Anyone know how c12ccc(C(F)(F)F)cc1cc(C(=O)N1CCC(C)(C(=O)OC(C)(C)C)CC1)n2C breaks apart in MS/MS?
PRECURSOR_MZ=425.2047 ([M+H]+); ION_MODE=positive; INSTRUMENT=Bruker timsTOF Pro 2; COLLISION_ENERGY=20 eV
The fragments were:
m/z:142.0865; abundance:22; assignment:C7H12NO2+ | m/z:170.0819; abundance:111; assignment:C8H12NO3+ | m/z:226.0484; abundance:76; assignment:C11H7F3NO+ |
m/z:323.1363; abundance:24; assignment:C17H18F3N2O+ | m/z:369.1427; abundance:999; assignment:C18H20F3N2O3+
Collision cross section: 207.4
